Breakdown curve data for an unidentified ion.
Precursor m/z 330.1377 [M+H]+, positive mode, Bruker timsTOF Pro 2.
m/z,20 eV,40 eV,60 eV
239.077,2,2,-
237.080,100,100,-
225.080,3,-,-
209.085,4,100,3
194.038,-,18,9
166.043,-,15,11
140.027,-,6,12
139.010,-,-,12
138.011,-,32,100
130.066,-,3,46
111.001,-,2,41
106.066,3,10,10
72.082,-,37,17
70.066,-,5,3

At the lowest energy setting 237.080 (C12H14ClN2O+) is the base peak; at the highest, 138.011 (C7H5ClN+) is.
fragments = 237.080 C12H14ClN2O+, 209.085 C11H14ClN2+, 194.038 C10H9ClNO+, 166.043 C9H9ClN+, 140.027 C7H7ClN+, 138.011 C7H5ClN+, 130.066 C9H8N+, 111.001 C6H4Cl+
formula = C18H20ClN3O
smiles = CN(CCc1ccncc1)C1CCN(c2ccccc2Cl)C1=O
